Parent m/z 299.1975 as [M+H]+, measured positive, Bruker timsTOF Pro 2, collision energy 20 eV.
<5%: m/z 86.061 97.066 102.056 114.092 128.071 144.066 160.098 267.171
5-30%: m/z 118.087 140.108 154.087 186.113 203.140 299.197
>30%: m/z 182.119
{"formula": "C15H26N2O4", "smiles": "C1CCC(C(=O)NC(C)CC(=O)NC(C)CC(=O)OC)C1", "name": "methyl 3-[3-(cyclopentylformamido)butanamido]butanoate"}
